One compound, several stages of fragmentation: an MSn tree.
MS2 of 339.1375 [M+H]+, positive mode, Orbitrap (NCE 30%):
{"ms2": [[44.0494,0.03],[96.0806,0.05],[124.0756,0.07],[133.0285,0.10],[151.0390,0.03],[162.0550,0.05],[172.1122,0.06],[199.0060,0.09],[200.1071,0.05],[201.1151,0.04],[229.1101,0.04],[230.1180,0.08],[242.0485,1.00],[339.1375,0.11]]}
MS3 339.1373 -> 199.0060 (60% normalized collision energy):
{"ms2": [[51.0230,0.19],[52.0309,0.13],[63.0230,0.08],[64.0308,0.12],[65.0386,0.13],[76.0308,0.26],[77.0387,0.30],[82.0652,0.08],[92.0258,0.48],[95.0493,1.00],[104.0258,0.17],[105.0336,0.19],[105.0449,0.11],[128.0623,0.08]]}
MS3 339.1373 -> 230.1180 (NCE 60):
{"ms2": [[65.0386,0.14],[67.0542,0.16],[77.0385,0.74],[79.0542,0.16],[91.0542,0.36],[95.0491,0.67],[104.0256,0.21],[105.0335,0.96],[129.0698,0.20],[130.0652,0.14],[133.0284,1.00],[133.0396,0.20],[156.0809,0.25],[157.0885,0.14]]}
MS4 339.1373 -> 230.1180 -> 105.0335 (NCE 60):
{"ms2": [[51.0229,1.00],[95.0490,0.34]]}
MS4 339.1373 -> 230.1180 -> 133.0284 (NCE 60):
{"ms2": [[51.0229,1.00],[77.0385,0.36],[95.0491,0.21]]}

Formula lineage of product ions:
C16H23N2O4S+ -(C8H16N2)-> C8H7O4S+
C16H23N2O4S+ -(C2H7NO2S)-> C14H16NO2+ -(C7H11NO)-> C7H5O+
C16H23N2O4S+ -(C2H7NO2S)-> C14H16NO2+ -(C6H11N)-> C8H5O2+
Q: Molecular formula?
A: C16H22N2O4S
Q: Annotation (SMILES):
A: C1CC(=C)CCN1C(=O)c1ccc(OC)c(S(=O)(=O)N(C)C)c1
